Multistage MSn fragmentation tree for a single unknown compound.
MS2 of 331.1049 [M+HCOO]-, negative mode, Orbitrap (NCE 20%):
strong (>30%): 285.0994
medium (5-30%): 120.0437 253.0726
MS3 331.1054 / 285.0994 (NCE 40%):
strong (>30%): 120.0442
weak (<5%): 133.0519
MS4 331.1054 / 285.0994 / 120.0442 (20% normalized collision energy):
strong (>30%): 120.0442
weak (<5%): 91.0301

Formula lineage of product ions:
C15H15N4O5-, minus CH2O2 gives C14H13N4O3-, minus C9H9O3 gives C5H4N4-
FORMULA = C14H14N4O3
SMILES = COc1cc2c(cc1CNc1n[nH]c(C)c1C#N)OCO2
